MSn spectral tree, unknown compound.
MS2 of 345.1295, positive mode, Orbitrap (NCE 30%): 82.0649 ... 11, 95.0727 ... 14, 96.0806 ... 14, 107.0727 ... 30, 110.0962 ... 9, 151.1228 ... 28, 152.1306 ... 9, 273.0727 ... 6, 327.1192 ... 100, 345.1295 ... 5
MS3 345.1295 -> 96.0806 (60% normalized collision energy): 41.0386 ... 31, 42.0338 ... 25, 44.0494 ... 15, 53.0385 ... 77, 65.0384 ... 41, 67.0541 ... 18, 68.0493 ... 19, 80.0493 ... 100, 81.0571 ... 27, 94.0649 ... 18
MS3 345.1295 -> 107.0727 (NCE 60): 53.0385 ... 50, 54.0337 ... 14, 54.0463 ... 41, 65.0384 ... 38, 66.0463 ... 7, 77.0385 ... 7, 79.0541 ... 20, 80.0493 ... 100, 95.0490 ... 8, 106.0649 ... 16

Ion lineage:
C15H25N2O3S2+ -(C9H15NO3S2)-> C6H10N+
C15H25N2O3S2+ -(C8H16NO3S2)-> C7H9N+
{"adduct": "[M+H]+", "formula": "C15H24N2O3S2", "smiles": "C(C(O)C1CC1)N1CCN(S(=O)(=O)c2ccc(CC)s2)CC1"}
